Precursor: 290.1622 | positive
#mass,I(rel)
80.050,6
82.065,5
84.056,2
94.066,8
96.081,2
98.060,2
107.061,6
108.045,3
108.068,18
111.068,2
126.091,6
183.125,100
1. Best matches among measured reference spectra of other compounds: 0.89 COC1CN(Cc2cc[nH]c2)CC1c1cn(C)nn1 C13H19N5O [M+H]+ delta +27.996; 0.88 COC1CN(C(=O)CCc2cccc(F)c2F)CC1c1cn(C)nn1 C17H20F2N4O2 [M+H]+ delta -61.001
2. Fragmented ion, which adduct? [M+H]+
3. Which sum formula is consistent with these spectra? C14H19N5O2
4. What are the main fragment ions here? 183.125 C8H15N4O+; 108.068 C6H8N2+; 107.061 C6H7N2+; 82.065 C5H8N+; 80.050 C5H6N+
5. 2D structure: COC1CN(C(=O)c2[nH]ccc2C)CC1c1cn(C)nn1
6. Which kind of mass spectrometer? Bruker timsTOF Pro 2
7. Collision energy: stepped 20/40/60 eV
8. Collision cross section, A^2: 243.7
